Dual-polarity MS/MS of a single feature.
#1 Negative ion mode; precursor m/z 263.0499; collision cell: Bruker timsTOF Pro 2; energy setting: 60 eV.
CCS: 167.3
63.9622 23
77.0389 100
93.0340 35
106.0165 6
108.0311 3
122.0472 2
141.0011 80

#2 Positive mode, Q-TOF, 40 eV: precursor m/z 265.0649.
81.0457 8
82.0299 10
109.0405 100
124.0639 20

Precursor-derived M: 264.0572 from 263.0499 as [M-H]-, 264.0576 from 265.0649 as [M+H]+.
What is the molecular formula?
C12H12N2O3S
Annotate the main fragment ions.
from the [M+H]+ precursor, 124.0639 C6H8N2O+, 109.0405 C5H5N2O+, 81.0457 C4H5N2+
Suggested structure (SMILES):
COc1ccc(NS(=O)(=O)c2ccccc2)cn1
